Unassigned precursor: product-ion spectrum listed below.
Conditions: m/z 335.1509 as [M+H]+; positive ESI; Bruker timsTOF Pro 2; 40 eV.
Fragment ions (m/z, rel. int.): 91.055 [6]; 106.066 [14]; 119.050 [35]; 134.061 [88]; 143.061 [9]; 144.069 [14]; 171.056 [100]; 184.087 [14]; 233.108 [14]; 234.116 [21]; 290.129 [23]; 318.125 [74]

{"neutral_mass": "334.1430", "neutral_losses": "H3N (ammonia) to 318.125; CH3NO (formamide (or NH3 + CO)) to 290.129", "formula": "C19H18N4O2", "smiles": "CN(Cc1cccc(C(N)=O)c1)C(=O)c1cccc(-n2ccnc2)c1"}
